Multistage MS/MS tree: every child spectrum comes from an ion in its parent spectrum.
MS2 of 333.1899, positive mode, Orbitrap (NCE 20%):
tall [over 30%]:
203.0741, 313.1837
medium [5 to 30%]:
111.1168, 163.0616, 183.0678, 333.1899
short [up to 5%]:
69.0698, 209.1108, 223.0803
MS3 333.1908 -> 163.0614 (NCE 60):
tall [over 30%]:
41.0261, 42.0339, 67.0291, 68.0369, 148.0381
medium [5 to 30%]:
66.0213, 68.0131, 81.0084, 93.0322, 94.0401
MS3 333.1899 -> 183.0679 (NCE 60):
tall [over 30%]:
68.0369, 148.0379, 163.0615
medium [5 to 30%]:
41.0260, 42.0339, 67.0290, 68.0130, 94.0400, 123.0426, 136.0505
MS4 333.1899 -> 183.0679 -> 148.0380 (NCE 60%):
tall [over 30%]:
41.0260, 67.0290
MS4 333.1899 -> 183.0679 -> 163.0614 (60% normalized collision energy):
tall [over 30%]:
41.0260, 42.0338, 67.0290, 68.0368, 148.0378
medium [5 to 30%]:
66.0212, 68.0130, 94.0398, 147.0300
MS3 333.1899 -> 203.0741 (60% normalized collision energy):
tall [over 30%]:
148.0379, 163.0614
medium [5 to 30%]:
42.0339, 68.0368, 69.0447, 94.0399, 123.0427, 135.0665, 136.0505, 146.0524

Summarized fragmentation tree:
C15H24F3N4O+ -(C8H16F2)-> C7H8FN4O+ -(CH4F)-> C6H4N4O+
C15H24F3N4O+ -(C8H16F2)-> C7H8FN4O+ -(FH)-> C7H7N4O+
C15H24F3N4O+ -(C8H15F)-> C7H9F2N4O+
Anyone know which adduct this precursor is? [M+H]+
Q: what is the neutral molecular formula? C15H23F3N4O
Annotated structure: CC(C1CCCCC1)N(C)C(=O)Nc1cn(C)nc1C(F)(F)F
